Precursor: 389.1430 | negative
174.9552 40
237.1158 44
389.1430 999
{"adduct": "[M-H]-", "neutral_mass": "390.1503", "formula": "C19H20F2N4O3", "smiles": "c1(OCC(=O)N2CC3CN(c4nc(C)c(F)c(=O)[nH]4)CC3C2)ccccc1F", "instrument": "Orbitrap ID-X", "collision_energy": "NCE 20%"}
